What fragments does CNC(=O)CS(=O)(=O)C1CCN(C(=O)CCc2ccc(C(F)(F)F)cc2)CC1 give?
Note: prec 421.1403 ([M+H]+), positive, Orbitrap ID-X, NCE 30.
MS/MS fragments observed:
56.0494 4 C3H6N+
74.0599 3 C3H8NO+
82.0649 4 C5H8N+
84.0806 76 C5H10N+
120.0112 2 C3H6NO2S+
173.0572 13 C9H8F3+
190.0532 4 C7H12NO3S+
221.0955 100 C8H17N2O3S+
264.1195 34 C15H16F2NO+
284.1258 17 C15H17F3NO+
361.1211 6 C18H21N2O4S+
381.1274 17 C18H22FN2O4S+
401.1337 11 C18H23F2N2O4S+
421.1398 8 C18H24F3N2O4S+
